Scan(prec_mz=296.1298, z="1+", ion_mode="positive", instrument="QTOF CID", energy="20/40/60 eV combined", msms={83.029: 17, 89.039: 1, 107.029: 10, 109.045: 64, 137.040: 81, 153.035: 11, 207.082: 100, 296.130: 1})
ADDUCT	[M+H]+
FORMULA	C15H18FNO4
SMILES	CN(CC(=O)O)C(=O)c1ccc(F)c(COCC2CC2)c1
NAME	2-(1-{3-[(cyclopropylmethoxy)methyl]-4-fluorophenyl}-N-methylformamido)acetic acid
